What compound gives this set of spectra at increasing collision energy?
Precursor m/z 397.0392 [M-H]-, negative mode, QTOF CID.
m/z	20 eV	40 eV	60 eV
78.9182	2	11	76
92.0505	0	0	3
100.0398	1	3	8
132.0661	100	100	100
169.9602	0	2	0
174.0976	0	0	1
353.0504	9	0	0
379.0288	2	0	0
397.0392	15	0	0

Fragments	132.0661 C5H10NO3-; 78.9182 Br-
Formula	C16H19BrN2O5
Name	2-{1-[1-(2-bromophenyl)-2-oxopyrrolidin-3-yl]-N-(2-methoxyethyl)formamido}acetic acid
Smiles	COCCN(CC(=O)O)C(=O)C1CCN(c2ccccc2Br)C1=O
